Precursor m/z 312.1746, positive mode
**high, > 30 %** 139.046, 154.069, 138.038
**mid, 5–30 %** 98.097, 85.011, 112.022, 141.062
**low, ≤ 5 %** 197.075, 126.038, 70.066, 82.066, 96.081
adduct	[M+H]+
formula	C15H25N3O2S
fragments	197.075 C9H13N2OS+, 154.069 C8H12NS+, 141.062 C7H11NS+, 139.046 C7H9NS+, 138.038 C7H8NS+, 126.038 C6H8NS+, 112.022 C5H6NS+, 98.097 C6H12N+
smiles	CC(C)c1nc(CCNC(=O)N2CCCC(C)(O)C2)cs1
name	3-hydroxy-3-methyl-N-{2-[2-(propan-2-yl)-1,3-thiazol-4-yl]ethyl}piperidine-1-carboxamide
instrument	Bruker timsTOF Pro 2
collision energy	60 eV
ccs	173.5
